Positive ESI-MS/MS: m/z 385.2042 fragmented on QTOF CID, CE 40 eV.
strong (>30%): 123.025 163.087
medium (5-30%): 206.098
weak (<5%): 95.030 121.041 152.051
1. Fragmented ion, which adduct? [M+H]+
2. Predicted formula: C21H25FN4O2
3. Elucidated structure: CC1CCc2n[nH]c(C(=O)NC3CCN(C(=O)c4ccccc4F)CC3)c2C1
4. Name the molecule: N-[1-(2-fluorobenzoyl)piperidin-4-yl]-5-methyl-4,5,6,7-tetrahydro-2H-indazole-3-carboxamide
